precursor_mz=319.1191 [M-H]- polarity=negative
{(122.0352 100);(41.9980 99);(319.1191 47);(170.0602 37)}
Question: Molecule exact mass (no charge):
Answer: 320.1273
Question: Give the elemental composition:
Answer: C18H16N4O2
Question: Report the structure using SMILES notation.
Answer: O=C(NCCNC(=O)c1cnccn1)c1ccc2ccccc2c1
Question: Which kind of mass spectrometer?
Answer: Orbitrap ID-X
Question: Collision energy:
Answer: NCE 30
